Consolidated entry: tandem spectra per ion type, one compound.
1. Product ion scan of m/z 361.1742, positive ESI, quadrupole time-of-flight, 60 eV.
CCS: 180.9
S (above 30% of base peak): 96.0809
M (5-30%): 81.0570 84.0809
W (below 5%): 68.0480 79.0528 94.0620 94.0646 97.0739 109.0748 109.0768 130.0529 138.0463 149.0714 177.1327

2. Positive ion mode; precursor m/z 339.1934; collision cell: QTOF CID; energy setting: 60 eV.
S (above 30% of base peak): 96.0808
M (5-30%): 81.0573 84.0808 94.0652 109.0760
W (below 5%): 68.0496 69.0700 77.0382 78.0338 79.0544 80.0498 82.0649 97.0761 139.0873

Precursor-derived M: 338.1850 from 361.1742 as [M+Na]+; 338.1861 from 339.1934 as [M+H]+.
What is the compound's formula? C18H22N6O
Fragment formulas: from the [M+H]+ precursor, 109.0760 C6H9N2+, 96.0808 C6H10N+, 94.0652 C6H8N+, 84.0808 C5H10N+, 81.0573 C5H7N+
Canonical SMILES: Cc1cc(C)n(CC2CCCN2Cc2nc(-c3ccccn3)no2)n1
